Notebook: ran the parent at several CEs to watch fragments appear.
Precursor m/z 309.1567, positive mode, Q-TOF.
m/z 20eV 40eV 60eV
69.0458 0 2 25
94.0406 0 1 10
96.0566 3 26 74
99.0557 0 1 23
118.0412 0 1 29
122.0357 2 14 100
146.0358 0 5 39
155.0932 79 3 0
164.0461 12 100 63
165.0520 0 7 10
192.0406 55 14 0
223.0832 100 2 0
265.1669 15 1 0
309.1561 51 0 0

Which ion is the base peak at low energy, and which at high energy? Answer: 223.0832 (C9H11N4O3+) and 122.0357 (C5H4N3O+), respectively.
ADDUCT: [M+H]+
FRAGMENTS: 265.1669 C13H21N4O2+, 223.0832 C9H11N4O3+, 192.0406 C8H6N3O3+, 164.0461 C7H6N3O2+, 155.0932 C6H11N4O+, 146.0358 C7H4N3O+, 122.0357 C5H4N3O+, 118.0412 C6H4N3+
FORMULA: C14H20N4O4
SMILES: CNC(=O)Cn1cc(NC(=O)C(C(=O)O)C2CCCC2)cn1
